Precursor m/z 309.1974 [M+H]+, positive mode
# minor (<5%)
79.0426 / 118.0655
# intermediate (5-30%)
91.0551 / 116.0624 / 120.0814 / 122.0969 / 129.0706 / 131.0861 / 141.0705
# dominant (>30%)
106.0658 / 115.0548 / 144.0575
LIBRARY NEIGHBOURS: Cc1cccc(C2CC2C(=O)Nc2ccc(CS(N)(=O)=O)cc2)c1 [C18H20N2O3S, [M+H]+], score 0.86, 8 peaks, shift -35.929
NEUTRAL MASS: 308.1889
FORMULA: C20H24N2O
FRAGMENTS: 144.0575 C10H8O+, 141.0705 C11H9+, 131.0861 C10H11+, 120.0814 C8H10N+, 116.0624 C9H8+, 115.0548 C9H7+, 106.0658 C7H8N+, 91.0551 C7H7+
SMILES: Cc1ccccc1C1CC1C(=O)NCC(C)(C)c1ccncc1
INSTRUMENT: Bruker timsTOF Pro 2
COLLISION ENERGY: 60 eV
